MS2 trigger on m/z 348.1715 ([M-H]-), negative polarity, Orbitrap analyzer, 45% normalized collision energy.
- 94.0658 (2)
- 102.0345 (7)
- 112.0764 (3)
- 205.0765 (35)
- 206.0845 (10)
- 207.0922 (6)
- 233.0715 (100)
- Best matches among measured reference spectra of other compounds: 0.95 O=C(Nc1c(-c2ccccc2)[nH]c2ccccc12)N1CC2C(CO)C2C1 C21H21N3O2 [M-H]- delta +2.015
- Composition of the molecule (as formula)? C21H23N3O2
- Equivalents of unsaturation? 12
- Does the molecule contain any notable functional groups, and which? alcohol; urea; benzene ring; indole; piperidine
- Proposed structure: CC1CCC(O)CN1C(=O)Nc1c(-c2ccccc2)[nH]c2ccccc12
- Proposed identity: rac-(2R,5S)-5-hydroxy-2-methyl-N-(2-phenyl-1H-indol-3-yl)piperidine-1-carboxamide
